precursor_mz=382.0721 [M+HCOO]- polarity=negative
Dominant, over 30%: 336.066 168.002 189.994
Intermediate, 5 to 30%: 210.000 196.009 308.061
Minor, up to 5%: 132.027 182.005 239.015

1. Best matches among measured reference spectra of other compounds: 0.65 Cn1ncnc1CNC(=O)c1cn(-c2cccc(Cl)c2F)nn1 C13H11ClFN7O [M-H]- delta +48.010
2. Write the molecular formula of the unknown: C14H13ClFN5O2
3. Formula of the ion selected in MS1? C15H14ClFN5O4-
4. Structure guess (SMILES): CN1CC(NC(=O)c2cn(-c3cccc(Cl)c3F)nn2)CC1=O
5. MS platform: Bruker timsTOF Pro 2
6. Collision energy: stepped 20/40/60 eV
7. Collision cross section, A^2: 188.8
